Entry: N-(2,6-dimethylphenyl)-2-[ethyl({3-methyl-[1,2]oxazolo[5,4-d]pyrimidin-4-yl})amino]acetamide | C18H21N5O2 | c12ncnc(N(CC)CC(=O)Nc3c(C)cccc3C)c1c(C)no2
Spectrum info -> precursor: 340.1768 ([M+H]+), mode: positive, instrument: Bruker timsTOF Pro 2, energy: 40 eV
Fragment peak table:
191.0939 1.00 [C9H11N4O+]; 163.0625 0.55 [C7H7N4O+]; 148.0521 0.47 [C7H6N3O+]; 162.0670 0.26 [C8H8N3O+]; 134.0975 0.24 [C9H12N+]; 150.0660 0.13; 107.0250 0.12; 136.0516 0.09 [C6H6N3O+]
